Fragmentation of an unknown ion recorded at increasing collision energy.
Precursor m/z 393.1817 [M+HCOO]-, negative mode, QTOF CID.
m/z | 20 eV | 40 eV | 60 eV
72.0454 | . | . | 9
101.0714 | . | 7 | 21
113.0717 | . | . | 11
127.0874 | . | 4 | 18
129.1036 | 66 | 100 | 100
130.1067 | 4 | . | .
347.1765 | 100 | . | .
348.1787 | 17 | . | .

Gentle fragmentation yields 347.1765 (C14H27N4O4S-) as the main ion, while stronger fragmentation makes 129.1036 (C6H13N2O-) the main ion.
FORMULA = C14H28N4O4S
SMILES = CCNC(=O)CN(CC)C(=O)NCC1CCN(S(C)(=O)=O)CC1
